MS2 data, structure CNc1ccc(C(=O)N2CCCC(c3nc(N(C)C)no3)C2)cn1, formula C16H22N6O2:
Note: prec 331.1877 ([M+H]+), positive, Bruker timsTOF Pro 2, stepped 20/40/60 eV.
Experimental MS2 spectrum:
short (≤ 5 %): [331.188]
medium (5–30 %): [80.050, 107.061]
tall (> 30 %): [135.056]
CCS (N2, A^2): 178.0
